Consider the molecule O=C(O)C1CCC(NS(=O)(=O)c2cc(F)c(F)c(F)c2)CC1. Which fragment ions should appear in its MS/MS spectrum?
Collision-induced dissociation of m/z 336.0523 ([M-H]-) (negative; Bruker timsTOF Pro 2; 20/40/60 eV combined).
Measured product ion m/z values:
-----
209.9841 1.000 "C6H3F3NO2S-"
336.0523 0.738 "C13H13F3NO4S-"
146.0223 0.309
147.0063 0.076
142.0872 0.046 "C7H12NO2-"
131.0116 0.042 "C6H2F3-"
106.0092 0.030
111.0050 0.021 "C6HF2-"
-----
Ion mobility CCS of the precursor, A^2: 169.8
